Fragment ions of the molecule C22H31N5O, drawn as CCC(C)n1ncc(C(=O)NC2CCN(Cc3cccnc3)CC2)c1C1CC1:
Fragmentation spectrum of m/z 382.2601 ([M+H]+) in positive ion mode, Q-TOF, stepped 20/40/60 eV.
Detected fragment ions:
strong (>30%): 191.119 [C11H15N2O+] 382.260 [C22H32N5O+] 107.061 [C6H7N2+] 135.056 [C7H7N2O+] 80.050 [C5H6N+]
medium (5-30%): 163.124 [C10H15N2+]
weak (<5%): 92.050 [C6H6N+] 82.065 [C5H8N+] 94.065 [C6H8N+] 175.124 [C11H15N2+] 108.045 [C6H6NO+]
CCS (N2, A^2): 199.0
